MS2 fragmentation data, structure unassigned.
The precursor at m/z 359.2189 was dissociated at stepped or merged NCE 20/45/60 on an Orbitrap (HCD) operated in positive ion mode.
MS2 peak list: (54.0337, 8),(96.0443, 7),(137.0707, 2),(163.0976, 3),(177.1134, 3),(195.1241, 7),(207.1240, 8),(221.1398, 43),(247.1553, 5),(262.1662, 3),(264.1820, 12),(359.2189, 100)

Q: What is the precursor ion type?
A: [M+H]+
Q: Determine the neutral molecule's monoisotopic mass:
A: 358.2117
Q: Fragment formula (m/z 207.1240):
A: C10H15N4O+
Q: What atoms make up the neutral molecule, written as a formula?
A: C18H26N6O2
Q: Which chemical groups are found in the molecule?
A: tertiary amine; aniline nitrogen; piperazine; morpholine; pyrimidine
Q: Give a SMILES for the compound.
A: N1(Cc2cnoc2C)CCN(c2cc(N3CCOCC3)nc(C)n2)CC1
